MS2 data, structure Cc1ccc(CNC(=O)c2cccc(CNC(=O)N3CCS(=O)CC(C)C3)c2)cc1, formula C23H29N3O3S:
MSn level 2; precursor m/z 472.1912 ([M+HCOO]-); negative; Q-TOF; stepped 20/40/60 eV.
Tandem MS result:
- major, 30-100%: 279.115 [C17H15N2O2-] 322.157 [C19H20N3O2-] 408.176 [C23H26N3O2S-] 426.187 [C23H28N3O3S-]
- moderate, 5-30%: 251.119 [C16H15N2O-] 472.192
- minor, 0-5%: 325.120 350.189 [C21H24N3O2-]
Ion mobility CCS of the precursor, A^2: 208.5
